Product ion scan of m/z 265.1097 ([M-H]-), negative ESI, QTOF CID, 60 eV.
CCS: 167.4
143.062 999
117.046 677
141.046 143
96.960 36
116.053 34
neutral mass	266.1168
candidate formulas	C15H14N4O (+0.8 ppm), C14H19ClN2O (-6.1 ppm), C10H20FN2O3P (-9.7 ppm); 19 CHNOPSFCl formulas within 10 ppm
formula	C15H14N4O
fragments	143.062 C9H7N2-, 141.046 C9H5N2-, 117.046 C7H5N2-
smiles	CC(NC(=O)c1ccccn1)c1nc2ccccc2[nH]1
